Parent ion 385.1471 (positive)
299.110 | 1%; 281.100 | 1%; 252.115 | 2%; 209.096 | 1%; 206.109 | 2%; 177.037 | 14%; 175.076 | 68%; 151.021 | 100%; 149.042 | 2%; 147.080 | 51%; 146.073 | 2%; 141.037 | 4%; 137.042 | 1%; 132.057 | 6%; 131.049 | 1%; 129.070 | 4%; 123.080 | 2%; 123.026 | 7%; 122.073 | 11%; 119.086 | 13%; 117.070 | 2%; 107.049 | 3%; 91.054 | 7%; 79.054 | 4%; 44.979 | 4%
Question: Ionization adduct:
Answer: [M+H]+
Question: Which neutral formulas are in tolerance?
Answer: C11H20F3N8O2P (-0.2 ppm), C22H24O4S (+0.8 ppm), C12H25FN6O3S2 (-4.0 ppm), C10H25ClF3N6O2P (-4.9 ppm); 63 CHNOPSFCl formulas within 5 ppm
Question: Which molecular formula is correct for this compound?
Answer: C22H24O4S
Question: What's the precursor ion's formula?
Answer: C22H25O4S+
Question: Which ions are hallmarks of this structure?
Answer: 91.054 = benzyl/tropylium
Question: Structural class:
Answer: Linear 1,3-diarylpropanoids / Chalcones and dihydrochalcones
Question: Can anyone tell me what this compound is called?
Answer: Elafibranor
Question: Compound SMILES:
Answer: CSc1ccc(C(=O)C=Cc2cc(C)c(OC(C)(C)C(=O)O)c(C)c2)cc1
Question: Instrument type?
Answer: Orbitrap ID-X
Question: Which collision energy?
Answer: NCE 60%
